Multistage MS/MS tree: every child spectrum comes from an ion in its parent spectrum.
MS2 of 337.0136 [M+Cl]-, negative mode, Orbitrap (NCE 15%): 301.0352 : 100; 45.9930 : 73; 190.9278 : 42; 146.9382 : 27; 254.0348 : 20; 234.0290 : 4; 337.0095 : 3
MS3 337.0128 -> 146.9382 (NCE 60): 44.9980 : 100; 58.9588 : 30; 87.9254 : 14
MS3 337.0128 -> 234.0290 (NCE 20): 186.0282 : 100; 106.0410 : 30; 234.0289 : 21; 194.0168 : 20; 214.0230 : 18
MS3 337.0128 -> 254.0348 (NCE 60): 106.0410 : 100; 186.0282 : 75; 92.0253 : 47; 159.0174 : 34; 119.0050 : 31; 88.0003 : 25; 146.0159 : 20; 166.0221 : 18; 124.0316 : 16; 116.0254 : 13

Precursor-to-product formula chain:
C8H7ClF5N4O3- -(ClFH3NO2)-> C8H4F4N3O-
C8H7ClF5N4O3- -(ClH2NO2)-> C8H5F5N3O-
Proposed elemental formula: C8H7F5N4O3
Q: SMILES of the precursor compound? O=C(Cn1ccnc1[N+](=O)[O-])NCC(F)(F)C(F)(F)F
Compound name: EF-5
